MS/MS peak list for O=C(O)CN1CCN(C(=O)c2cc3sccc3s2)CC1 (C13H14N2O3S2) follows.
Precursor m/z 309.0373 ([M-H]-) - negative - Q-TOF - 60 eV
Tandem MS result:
138.968 ... 100% "C6H3S2-"; 80.979 ... 60%; 99.943 ... 10%; 120.004 ... 6%
